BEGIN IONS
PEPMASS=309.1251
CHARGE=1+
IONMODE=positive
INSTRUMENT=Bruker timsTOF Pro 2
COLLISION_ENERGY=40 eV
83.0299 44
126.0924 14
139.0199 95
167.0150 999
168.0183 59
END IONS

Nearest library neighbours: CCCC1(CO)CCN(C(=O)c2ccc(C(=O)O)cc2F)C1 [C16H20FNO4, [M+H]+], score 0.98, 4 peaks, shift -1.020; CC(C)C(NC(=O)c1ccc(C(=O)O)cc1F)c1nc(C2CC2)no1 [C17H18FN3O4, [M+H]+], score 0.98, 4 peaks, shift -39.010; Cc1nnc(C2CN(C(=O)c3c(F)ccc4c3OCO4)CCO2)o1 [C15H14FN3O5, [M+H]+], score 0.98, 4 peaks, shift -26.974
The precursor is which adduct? [M+H]+
Monoisotopic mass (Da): 308.1172
What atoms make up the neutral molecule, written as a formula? C15H17FN2O4
Output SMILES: O=C(c1c(F)ccc2c1OCO2)N1CC2OCCN(C)C2C1
